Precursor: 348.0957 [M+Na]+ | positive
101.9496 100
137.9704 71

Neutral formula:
C17H15N3O4
Precursor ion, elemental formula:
C17H15N3NaO4+
Degrees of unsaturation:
12
MS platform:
Orbitrap ID-X
Energy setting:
NCE 60%
